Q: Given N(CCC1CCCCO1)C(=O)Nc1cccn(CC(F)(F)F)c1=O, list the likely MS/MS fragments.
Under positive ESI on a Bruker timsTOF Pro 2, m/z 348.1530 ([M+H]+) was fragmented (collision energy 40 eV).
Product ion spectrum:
Major at m/z 193.059; 219.038.
Moderate at m/z 173.053; 199.031.
Minor at m/z 95.086; 111.081; 130.123; 163.047.
Collision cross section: 175.6
